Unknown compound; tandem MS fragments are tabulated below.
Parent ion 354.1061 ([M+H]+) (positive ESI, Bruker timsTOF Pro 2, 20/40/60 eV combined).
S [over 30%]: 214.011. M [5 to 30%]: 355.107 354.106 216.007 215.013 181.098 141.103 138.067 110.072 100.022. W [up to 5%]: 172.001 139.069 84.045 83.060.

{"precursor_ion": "C14H20N5O2S2+", "formula": "C14H19N5O2S2", "rdbe": "8", "groups": "amide; aniline nitrogen; thioether", "smiles": "CC(C)(C)c1cc(NC(=O)CSc2nnc(NC3CC3)s2)on1"}
